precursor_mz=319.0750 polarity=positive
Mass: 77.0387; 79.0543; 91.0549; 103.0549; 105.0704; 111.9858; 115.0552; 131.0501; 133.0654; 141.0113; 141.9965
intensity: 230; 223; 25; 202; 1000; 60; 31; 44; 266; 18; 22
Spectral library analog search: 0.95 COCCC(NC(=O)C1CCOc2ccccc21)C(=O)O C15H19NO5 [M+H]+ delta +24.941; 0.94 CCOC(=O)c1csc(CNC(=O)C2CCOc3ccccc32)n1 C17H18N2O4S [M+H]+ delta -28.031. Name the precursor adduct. [M+H]+. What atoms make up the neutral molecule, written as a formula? C15H14N2O4S. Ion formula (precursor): C15H15N2O4S+. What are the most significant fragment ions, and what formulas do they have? 133.0654 C9H9O+, 105.0704 C8H9+, 77.0387 C6H5+. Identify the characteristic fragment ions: 91.0549 = benzyl/tropylium, 77.0387 = phenyl. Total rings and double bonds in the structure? 10. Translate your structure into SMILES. O=C(O)c1csc(CNC(=O)C2CCOc3ccccc32)n1. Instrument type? Bruker timsTOF Pro 2. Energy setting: 60 eV. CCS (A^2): 171.9.
